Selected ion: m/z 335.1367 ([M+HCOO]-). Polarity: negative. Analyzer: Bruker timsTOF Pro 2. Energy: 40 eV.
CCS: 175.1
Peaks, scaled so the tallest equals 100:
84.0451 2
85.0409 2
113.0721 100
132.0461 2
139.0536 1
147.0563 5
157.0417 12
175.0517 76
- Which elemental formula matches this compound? C14H18N4O3
- Compound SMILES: C(NC(=O)N1CCNC(=O)CC1)c1cccc(C(N)=O)c1
- Can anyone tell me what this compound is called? N-[(3-carbamoylphenyl)methyl]-5-oxo-1,4-diazepane-1-carboxamide
